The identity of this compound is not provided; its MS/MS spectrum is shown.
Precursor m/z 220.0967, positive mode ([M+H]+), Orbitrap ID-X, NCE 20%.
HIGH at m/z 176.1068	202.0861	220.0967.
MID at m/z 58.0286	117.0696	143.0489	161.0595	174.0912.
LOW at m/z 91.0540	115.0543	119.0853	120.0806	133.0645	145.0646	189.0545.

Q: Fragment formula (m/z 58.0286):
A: C2H4NO+
Q: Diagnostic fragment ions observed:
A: 91.0540 = benzyl/tropylium
Q: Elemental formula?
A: C12H13NO3
Q: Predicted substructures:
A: carboxylic acid, lactam, benzene ring
Q: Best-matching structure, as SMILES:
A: CN1C(=O)CC(C(=O)O)C1c1ccccc1
